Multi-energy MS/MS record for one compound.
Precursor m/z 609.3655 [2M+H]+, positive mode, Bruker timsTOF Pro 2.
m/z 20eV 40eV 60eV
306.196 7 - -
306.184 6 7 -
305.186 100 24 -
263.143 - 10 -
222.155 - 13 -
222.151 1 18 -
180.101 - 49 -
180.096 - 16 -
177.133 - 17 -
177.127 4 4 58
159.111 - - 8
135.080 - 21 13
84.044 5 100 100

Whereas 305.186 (C17H25N2O3+) is the most intense fragment under gentle conditions, 84.044 (C4H6NO+) prevails under harsh ones.
Neutral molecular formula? C17H24N2O3. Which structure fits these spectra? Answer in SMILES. Cc1ccc(C(C)C)c(OC(C)C(=O)NC2CNC(=O)C2)c1.
